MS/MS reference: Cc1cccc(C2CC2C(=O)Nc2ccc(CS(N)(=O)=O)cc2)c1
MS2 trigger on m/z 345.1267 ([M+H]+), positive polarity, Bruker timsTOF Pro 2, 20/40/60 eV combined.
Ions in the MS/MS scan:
mz = [106.066, 264.139, 159.081, 144.057, 141.070, 131.086, 115.055, 91.055, 116.062, 77.040];
intensity = [1000, 284, 243, 203, 191, 159, 106, 80, 66, 23];
ann = ["C7H8N+", "C18H18NO+", "C11H11O+", "C10H8O+", "C11H9+", "C10H11+", "C9H7+", "C7H7+", "C9H8+", "C6H5+"]
CCS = 194.7
